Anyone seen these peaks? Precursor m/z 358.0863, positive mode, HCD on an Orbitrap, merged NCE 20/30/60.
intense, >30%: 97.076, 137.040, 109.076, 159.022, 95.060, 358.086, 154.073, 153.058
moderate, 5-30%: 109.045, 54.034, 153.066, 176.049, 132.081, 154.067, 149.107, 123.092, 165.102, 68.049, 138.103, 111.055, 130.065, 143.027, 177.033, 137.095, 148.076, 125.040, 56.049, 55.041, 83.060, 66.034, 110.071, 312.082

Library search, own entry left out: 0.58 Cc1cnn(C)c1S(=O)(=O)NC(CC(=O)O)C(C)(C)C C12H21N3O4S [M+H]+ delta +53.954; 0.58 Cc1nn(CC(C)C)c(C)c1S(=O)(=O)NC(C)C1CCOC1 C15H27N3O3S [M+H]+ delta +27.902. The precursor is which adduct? [M+H]+. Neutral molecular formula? C14H16FN3O5S. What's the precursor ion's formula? C14H17FN3O5S+. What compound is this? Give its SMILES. Cc1cnn(C)c1S(=O)(=O)NCC(Oc1ccc(F)cc1)C(=O)O.
